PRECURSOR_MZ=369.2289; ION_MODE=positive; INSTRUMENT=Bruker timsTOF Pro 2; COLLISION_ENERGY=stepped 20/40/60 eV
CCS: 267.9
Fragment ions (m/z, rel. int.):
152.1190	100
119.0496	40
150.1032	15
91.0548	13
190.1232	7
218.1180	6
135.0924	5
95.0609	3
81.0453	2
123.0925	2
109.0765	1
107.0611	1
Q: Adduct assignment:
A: [M+H]+
Q: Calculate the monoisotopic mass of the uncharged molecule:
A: 368.2212
Q: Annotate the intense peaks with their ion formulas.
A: 218.1180 C13H16NO2+; 190.1232 C12H16NO+; 152.1190 C8H14N3+; 150.1032 C8H12N3+; 135.0924 C8H11N2+; 119.0496 C8H7O+; 91.0548 C7H7+
Q: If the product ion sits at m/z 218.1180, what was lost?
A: C8H13N3
Q: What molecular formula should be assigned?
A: C21H28N4O2
Q: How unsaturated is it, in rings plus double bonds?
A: 10
Q: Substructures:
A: amide; benzene ring; piperidine; pyrazole
Q: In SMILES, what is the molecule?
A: Cc1ccccc1C(=O)NC(C(=O)N1CCC(c2ccn[nH]2)CC1)C(C)C
